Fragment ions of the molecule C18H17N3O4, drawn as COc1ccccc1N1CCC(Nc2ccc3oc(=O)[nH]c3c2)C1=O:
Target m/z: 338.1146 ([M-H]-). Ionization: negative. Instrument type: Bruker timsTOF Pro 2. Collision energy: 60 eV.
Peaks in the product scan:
148.028/100 [C7H4N2O2-], 158.061/12 [C10H8NO-],
132.044/9 [C8H6NO-], 94.029/2,
146.063/2 [C9H8NO-]
